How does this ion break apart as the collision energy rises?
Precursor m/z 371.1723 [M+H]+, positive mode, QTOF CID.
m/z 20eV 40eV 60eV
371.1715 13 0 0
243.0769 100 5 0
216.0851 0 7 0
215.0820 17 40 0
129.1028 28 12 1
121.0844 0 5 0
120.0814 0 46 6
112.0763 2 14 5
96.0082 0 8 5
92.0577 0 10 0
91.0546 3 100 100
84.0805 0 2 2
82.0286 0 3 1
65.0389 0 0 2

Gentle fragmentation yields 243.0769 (C13H11N2O3+) as the main ion, while stronger fragmentation makes 91.0546 (C7H7+) the main ion.
fragments: 243.0769 C13H11N2O3+, 215.0820 C12H11N2O2+, 129.1028 C6H13N2O+, 120.0814 C8H10N+, 112.0763 C6H10NO+, 91.0546 C7H7+
formula: C19H22N4O4
smiles: NC(=O)C1CCN(C(=O)Cn2c(=O)ccn(Cc3ccccc3)c2=O)CC1
